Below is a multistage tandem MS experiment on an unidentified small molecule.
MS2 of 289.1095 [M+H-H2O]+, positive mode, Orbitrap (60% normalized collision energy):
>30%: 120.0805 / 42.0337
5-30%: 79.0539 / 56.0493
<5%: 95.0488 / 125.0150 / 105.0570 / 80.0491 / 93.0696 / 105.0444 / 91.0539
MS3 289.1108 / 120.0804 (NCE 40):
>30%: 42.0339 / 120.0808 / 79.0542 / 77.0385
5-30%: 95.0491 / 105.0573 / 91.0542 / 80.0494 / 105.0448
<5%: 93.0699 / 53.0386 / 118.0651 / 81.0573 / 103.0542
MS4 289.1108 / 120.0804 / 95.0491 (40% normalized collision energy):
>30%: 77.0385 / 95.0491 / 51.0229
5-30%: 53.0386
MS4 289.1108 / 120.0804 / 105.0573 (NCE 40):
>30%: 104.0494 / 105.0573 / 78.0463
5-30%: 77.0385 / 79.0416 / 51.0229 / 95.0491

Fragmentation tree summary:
C16H18ClN2O+, minus C8H8ClNO gives C8H10N+, minus CH3 gives C7H7N+
1. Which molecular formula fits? C16H19ClN2O2
2. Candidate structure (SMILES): Cn1cccc1C(O)CCNC(=O)Cc1ccccc1Cl
